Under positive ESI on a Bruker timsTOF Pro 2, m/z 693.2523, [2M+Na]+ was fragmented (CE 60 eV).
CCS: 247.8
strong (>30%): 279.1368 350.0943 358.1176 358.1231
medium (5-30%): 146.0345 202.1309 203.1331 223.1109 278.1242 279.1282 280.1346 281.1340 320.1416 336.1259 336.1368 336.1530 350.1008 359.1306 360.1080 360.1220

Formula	C16H21N3O3S
Precursor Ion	C32H42N6NaO6S2+
Groups	amide, sulfone, benzene ring, pyrazole
Smiles	Cc1ccccc1CCc1cc(NC(=O)C(C)S(C)(=O)=O)[nH]n1
